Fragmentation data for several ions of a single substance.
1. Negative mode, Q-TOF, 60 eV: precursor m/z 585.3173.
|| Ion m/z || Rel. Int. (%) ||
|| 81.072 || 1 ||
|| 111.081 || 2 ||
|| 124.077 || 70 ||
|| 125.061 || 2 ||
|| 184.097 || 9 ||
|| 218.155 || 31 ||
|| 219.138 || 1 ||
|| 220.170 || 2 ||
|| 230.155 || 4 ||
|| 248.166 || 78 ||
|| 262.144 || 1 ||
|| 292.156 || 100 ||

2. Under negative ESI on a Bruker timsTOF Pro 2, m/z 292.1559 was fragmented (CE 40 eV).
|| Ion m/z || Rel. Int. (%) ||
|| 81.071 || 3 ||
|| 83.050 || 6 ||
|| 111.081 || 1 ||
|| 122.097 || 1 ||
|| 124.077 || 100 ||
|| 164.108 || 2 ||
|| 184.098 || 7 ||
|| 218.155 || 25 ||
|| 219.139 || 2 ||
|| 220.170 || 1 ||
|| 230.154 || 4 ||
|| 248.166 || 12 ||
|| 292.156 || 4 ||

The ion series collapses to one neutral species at 293.1623 from 585.3173 as [2M-H]-, 293.1632 from 292.1559 as [M-H]-.
Formula	C16H23NO4
Fragments	from the [2M-H]- precursor, 292.156 C16H22NO4-; 248.166 C15H22NO2-; 218.155 C14H20NO-; 184.097 C9H14NO3-; 124.077 C7H10NO-
Smiles	O=C(O)C1CN(C(=O)C2CCC3CC32)CC1C1CCOC1
Name	(3RS,4RS)-1-[(1RS&,2SR&,5SR&)-bicyclo[3.1.0]hexane-2-carbonyl]-4-(oxolan-3-yl)pyrrolidine-3-carboxylic acid
